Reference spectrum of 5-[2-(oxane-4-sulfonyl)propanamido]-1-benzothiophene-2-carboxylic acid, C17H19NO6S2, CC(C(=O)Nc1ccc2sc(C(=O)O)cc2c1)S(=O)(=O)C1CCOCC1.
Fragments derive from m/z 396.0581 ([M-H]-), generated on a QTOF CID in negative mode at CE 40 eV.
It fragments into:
63.9632 : 2 (O2S-) / 93.0018 : 38 (C2H5O2S-) / 149.0275 : 5 (C5H9O3S-) / 174.0017 : 100 (C9H4NOS-) / 192.0118 : 5 (C9H6NO2S-) / 202.0326 : 2 (C11H8NOS-)
Ion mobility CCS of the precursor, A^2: 191.9
